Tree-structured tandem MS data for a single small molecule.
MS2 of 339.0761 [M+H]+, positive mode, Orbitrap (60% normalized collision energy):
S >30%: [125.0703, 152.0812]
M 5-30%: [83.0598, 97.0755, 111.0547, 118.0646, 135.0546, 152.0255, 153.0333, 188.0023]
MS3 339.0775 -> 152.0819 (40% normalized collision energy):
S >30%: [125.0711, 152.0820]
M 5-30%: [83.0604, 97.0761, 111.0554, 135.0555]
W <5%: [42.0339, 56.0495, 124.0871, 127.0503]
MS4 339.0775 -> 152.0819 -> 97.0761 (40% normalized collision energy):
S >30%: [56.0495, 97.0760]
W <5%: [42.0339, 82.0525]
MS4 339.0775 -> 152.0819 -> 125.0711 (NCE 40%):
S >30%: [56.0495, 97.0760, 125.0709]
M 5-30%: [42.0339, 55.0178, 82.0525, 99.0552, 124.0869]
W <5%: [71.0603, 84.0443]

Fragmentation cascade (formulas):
C15H17Cl2N4O+ -(C8H7Cl2N)-> C7H10N3O+ -(C2HNO)-> C5H9N2+
C15H17Cl2N4O+ -(C8H7Cl2N)-> C7H10N3O+ -(CHN)-> C6H9N2O+
FORMULA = C15H16Cl2N4O
SMILES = Cn1ccnc(N2CCN(c3cccc(Cl)c3Cl)CC2)c1=O
NAME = 3-[4-(2,3-dichlorophenyl)piperazin-1-yl]-1-methyl-1,2-dihydropyrazin-2-one
